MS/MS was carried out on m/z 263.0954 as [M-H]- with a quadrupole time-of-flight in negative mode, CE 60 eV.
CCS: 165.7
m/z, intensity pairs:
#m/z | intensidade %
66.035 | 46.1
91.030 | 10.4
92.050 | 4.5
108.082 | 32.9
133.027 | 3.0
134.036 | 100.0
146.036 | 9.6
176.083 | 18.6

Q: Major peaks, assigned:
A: 108.082 C7H10N-, 92.050 C6H6N-, 91.030 C5H3N2-, 66.035 C4H4N-
Q: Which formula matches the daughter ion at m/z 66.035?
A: C4H4N-
Q: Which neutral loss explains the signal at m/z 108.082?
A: C5H5N3OS
Q: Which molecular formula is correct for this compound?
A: C12H16N4OS
Q: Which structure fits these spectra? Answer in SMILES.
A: CCc1nnc(NC(=O)c2cccn2C(C)C)s1
